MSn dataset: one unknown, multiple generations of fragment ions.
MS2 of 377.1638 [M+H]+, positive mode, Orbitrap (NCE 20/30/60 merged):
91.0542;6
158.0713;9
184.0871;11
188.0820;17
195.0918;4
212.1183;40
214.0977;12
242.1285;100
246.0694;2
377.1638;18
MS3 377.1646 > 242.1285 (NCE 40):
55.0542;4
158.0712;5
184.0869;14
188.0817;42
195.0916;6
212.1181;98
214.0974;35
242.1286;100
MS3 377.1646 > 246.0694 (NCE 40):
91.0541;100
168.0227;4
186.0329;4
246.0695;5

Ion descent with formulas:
C18H25N4O3S+ -(C4H9NO2S)-> C14H16N3O+
- What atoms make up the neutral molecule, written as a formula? C18H24N4O3S
- Please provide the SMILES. CN(C1CCCN(c2nc3c(cc2C#N)COCC3)C1)S(=O)(=O)C1CC1
- Library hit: N-(1-{3-cyano-5H,7H,8H-pyrano[4,3-b]pyridin-2-yl}piperidin-3-yl)-N-methylcyclopropanesulfonamide
